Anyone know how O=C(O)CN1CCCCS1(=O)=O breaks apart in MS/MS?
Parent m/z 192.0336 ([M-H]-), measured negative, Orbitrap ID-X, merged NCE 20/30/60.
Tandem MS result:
strong (>30%): 63.9619 [O2S-] 192.0333 [C6H10NO4S-]
medium (5-30%): 64.9698 [HO2S-] 148.0434 [C5H10NO2S-]
weak (<5%): 126.0557 [C6H8NO2-] 128.0713 [C6H10NO2-] 134.0277 [C4H8NO2S-]
